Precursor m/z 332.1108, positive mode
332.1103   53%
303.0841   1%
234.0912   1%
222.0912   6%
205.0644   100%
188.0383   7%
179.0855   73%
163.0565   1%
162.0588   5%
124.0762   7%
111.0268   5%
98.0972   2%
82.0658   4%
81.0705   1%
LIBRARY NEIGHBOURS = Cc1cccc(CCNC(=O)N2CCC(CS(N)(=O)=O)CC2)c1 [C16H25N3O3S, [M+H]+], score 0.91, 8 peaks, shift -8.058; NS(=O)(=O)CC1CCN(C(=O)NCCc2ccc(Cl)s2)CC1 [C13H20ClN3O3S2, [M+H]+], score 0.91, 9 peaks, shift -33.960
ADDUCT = [M+H]+
CANDIDATE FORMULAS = C13H21N3O3S2 (+3.3 ppm), C9H21N3O8S (-4.3 ppm), C12H24Cl2FN3S (-5.1 ppm), C12H17N3O8 (+5.9 ppm), C21H14FNO2 (+8.1 ppm); 63 CHNOPSFCl formulas within 10 ppm
FORMULA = C13H21N3O3S2
SMILES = NS(=O)(=O)CC1CCN(C(=O)NCCc2cccs2)CC1
INSTRUMENT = Bruker timsTOF Pro 2
COLLISION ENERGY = 20 eV
CCS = 170.3
